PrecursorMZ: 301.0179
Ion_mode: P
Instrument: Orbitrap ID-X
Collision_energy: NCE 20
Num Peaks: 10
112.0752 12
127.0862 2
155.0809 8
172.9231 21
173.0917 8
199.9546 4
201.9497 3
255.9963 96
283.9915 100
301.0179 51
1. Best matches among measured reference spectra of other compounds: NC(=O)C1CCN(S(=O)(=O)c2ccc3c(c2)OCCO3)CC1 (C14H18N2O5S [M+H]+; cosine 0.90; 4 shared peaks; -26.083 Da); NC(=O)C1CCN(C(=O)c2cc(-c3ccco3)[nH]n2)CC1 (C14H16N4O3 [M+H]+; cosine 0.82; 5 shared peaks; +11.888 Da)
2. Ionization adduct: [M+H]+
3. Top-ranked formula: C11H13BrN2O3
4. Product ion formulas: 283.9915 C11H11BrNO3+, 255.9963 C10H11BrNO2+, 172.9231 C5H2BrO2+
5. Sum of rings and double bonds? 6
6. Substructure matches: amide; piperidine; furan; aryl bromide
7. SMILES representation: NC(=O)C1CCN(C(=O)c2ccc(Br)o2)CC1
